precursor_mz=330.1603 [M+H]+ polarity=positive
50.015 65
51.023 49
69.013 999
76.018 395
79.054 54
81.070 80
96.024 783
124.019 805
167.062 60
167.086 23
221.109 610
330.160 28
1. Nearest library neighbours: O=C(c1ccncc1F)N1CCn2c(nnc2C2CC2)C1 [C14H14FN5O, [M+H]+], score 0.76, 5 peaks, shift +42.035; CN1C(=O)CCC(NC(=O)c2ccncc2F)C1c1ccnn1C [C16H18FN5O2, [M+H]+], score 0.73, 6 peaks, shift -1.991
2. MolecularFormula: C18H20FN3O2
3. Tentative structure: Cc1cccc(OCC2CCCN(C(=O)c3ccncc3F)C2)n1
4. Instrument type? Orbitrap ID-X, MSn scans merged into one pseudo-MS2
5. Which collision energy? stepped or merged NCE 20/30/40/60
